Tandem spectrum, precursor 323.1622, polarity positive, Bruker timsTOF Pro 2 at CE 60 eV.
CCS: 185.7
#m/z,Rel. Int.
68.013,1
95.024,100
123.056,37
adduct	[M+H]+
formula	C17H18N6O
smiles	CCn1cc(C(=O)N2CC(n3cc(-c4ccccc4)nn3)C2)cn1
